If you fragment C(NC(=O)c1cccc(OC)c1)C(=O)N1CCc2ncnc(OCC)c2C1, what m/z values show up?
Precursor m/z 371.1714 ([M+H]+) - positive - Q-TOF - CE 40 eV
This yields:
BIG PEAKS [over 30%]: 135.0446 [C8H7O2+], 151.0872 [C8H11N2O+]
MID-SIZE PEAKS [5 to 30%]: 77.0387 [C6H5+], 107.0495 [C7H7O+], 123.0557 [C6H7N2O+], 152.0859, 180.1137 [C9H14N3O+]
SMALL PEAKS [up to 5%]: 92.0265, 121.0651, 150.0662 [C7H8N3O+]
Ion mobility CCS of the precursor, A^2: 188.1
